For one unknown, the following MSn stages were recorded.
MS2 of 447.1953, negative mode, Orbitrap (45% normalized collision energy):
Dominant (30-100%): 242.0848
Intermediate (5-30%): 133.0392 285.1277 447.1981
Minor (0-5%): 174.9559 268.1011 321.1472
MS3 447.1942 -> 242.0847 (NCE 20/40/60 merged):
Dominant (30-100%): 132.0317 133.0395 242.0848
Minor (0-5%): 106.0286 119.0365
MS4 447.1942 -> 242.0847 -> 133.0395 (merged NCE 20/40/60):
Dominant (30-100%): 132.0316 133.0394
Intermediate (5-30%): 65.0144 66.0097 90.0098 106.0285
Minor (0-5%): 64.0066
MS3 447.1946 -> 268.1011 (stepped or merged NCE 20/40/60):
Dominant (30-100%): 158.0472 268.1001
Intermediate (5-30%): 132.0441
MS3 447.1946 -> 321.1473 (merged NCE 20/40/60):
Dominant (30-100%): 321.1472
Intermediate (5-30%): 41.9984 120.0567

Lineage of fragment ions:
C24H24FN6O2- -(C12H15NO2)-> C12H9FN5- -(C7H6F)-> C5H3N5-
C24H24FN6O2- -(C10H13NO2)-> C14H11FN5-
C24H24FN6O2- -(C7H7FO)-> C17H17N6O-
Q: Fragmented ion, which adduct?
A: [M-H]-
Q: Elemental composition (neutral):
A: C24H25FN6O2
Q: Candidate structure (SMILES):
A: CC(C)Oc1ccc(C(=O)NCCn2ncc3c(NCc4ccc(F)cc4)ncnc32)cc1
